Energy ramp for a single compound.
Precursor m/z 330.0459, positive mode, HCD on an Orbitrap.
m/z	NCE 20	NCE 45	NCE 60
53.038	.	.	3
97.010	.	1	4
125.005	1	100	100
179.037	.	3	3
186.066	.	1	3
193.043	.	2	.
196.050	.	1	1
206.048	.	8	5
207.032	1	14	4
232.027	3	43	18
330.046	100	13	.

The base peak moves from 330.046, C16H13ClN3OS+, at the lowest energy to 125.005, C6H5OS+, at the highest.
ADDUCT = [M+H]+
FORMULA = C16H12ClN3OS
SMILES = Cc1ccc(C(=O)Nc2cnc(-c3cccc(Cl)c3)nc2)s1
